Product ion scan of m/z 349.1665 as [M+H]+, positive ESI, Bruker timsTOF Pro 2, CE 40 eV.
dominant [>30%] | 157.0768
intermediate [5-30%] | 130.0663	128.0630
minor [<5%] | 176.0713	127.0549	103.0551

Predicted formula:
C20H20N4O2
Formula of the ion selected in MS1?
C20H21N4O2+
What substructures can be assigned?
amide; benzene ring; pyridine; pyrazole
Best-matching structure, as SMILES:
O=c1[nH]c2c(cc1C(=O)NCc1ccc(-n3cccn3)cc1)CCCC2
